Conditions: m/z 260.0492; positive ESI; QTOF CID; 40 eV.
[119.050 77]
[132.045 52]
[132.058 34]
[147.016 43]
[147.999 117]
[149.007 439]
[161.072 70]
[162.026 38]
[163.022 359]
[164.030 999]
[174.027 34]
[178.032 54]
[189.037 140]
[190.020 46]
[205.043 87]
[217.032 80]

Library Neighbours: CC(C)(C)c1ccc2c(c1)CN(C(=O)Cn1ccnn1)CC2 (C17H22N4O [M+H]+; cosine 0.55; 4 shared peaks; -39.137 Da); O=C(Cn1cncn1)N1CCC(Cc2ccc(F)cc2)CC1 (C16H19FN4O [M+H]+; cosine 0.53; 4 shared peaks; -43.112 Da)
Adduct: [M+H]+
Formula: C12H9N3O2S
Smiles: COc1ccc(C=c2sc3ncnn3c2=O)cc1
Name: 5-[(4-methoxyphenyl)methylidene]-5H,6H-[1,2,4]triazolo[3,2-b][1,3]thiazol-6-one
